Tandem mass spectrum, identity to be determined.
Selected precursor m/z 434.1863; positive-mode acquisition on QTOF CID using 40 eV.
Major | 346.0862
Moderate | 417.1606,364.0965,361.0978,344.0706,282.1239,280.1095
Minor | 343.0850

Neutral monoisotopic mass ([M+H]+): 434.1863 - 1.0073 = 433.1790 Da
Of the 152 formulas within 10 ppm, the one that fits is C20H27N5O4S (+1.5 ppm, RDBE 10).
My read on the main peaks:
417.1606 C20H25N4O4S+, loss of ammonia (H3N)
361.0978 C16H17N4O4S+, loss of diethylamine (C4H11N)
346.0862 C16H16N3O4S+, loss of C4H12N2
344.0706 C16H14N3O4S+, loss of C4H14N2
343.0850 C16H15N4O3S+, loss of C4H13NO
The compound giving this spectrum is 3-{1-[4-(diethylcarbamoyl)benzenesulfonyl]piperidin-3-yl}-1H-pyrazole-5-carboxamide, C20H27N5O4S, SMILES CCN(CC)C(=O)c1ccc(S(=O)(=O)N2CCCC(c3cc(C(N)=O)[nH]n3)C2)cc1.
